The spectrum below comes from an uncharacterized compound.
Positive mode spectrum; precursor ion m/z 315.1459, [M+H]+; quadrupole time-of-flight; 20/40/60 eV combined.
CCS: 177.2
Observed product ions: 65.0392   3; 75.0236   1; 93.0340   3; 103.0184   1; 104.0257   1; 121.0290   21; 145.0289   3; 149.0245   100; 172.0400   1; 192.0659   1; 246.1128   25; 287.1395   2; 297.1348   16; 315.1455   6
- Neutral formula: C16H18N4O3
- What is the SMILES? O=C(O)c1ccc(C(=O)N2CCCC(Cn3ccnn3)C2)cc1
